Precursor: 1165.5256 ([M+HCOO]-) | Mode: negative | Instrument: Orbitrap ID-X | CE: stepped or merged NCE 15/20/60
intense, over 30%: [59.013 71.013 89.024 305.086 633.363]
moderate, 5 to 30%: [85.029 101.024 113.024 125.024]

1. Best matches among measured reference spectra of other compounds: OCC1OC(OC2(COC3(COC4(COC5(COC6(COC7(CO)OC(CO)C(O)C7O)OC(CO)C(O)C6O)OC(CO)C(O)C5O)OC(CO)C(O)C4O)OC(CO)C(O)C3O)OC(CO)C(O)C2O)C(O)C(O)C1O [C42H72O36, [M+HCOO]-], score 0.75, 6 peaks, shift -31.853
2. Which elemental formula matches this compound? C53H84O25
3. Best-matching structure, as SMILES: CC1(C)CCC2(C(=O)OC3OC(COC4OC(CO)C(O)C(O)C4O)C(O)C(OC4OC(CO)C(O)C(O)C4O)C3O)C(O)CC3(C)C(=CCC4C5(C)CCC(OC6OCC(O)C(O)C6O)C(C)(C(=O)O)C5CCC43C)C2C1
4. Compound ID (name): Saponarioside G
5. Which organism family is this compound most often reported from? Caryophyllaceae
